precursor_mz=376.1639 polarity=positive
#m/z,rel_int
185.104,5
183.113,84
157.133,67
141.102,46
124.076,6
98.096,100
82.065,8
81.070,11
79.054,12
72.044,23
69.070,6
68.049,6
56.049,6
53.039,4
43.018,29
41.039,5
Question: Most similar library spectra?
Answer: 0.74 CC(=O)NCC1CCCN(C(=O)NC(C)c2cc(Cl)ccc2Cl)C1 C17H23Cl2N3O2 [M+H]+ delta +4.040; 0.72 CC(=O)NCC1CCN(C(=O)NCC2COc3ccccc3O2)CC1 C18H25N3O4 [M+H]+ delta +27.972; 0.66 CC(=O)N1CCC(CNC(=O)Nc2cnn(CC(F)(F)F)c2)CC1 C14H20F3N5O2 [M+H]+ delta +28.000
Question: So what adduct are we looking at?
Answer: [M+H]+
Question: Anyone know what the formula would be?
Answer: C17H21F4N3O2
Question: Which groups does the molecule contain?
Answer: amide, urea, benzene ring, piperidine, trifluoromethyl, aryl fluoride
Question: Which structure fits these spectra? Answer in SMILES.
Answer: C(F)(F)(F)c1cc(F)ccc1CNC(=O)N1CCC(CNC(C)=O)CC1
Question: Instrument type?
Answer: Orbitrap ID-X, MSn scans merged into one pseudo-MS2
Question: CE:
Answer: NCE 20/30/40/60 merged
